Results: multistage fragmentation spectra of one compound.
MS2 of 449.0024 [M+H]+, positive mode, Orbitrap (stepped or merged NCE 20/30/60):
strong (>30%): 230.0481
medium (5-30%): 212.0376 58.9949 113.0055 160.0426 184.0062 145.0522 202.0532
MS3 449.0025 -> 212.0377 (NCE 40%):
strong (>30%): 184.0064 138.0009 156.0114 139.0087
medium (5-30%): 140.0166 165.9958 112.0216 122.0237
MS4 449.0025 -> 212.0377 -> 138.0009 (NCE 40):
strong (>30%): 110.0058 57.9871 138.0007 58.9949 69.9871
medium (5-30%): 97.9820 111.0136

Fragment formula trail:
C15H18IN2O4S+ -(C6H8INO)-> C9H10NO3S+ -(C3H6O2)-> C6H4NOS+
What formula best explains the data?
C15H17IN2O4S
Q: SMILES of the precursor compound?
CCOC(=O)C(N)CSC1CC(=O)N(c2ccc(I)cc2)C1=O
